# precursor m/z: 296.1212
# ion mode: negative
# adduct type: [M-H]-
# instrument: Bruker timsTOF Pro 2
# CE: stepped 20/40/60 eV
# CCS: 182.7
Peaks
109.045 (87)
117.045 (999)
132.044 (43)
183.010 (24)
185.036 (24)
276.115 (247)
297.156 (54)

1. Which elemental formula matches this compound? C17H16FN3O
2. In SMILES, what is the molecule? O=C(Cc1ccccc1F)NCCn1cnc2ccccc21
